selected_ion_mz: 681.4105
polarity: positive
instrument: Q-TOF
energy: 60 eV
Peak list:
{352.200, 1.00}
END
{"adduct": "[2M+Na]+", "neutral_mass": "329.2103", "formula": "C19H27N3O2", "fragments": "352.200 C19H27N3NaO2+"}
